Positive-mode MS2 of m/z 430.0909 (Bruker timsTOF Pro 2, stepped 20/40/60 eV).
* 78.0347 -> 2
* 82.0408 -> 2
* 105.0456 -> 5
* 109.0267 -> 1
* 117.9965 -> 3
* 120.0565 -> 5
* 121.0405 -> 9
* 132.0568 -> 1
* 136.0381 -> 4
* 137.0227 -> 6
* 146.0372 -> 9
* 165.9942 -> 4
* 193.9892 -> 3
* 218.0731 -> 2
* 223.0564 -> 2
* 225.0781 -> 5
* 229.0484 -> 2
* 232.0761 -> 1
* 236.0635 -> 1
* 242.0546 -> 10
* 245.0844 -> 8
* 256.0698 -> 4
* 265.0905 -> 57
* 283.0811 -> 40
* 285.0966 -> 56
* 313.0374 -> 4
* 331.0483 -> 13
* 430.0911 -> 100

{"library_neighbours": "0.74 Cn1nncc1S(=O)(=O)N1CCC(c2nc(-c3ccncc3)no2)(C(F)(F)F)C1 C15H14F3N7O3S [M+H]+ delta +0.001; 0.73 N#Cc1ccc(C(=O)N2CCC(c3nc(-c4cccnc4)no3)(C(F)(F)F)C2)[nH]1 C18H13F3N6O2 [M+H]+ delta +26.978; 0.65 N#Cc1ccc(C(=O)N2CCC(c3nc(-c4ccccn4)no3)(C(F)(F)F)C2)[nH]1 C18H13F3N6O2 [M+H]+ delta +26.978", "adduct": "[M+H]+", "neutral_mass": "429.0831", "formula": "C15H14F3N7O3S", "smiles": "Cn1nncc1S(=O)(=O)N1CCC(c2nc(-c3cccnc3)no2)(C(F)(F)F)C1"}
